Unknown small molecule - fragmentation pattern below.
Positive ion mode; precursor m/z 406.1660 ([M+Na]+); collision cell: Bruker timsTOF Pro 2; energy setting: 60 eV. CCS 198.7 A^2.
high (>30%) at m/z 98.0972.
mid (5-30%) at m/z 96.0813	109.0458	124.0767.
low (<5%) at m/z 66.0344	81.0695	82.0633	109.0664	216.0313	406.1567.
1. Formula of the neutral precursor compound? C20H22FN5O2
2. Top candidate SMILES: Cn1cc(-c2nc(C3CCCCCN3C(=O)Cc3ccccc3F)no2)cn1
3. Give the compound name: 2-(2-fluorophenyl)-1-{2-[5-(1-methyl-1H-pyrazol-4-yl)-1,2,4-oxadiazol-3-yl]azepan-1-yl}ethan-1-one
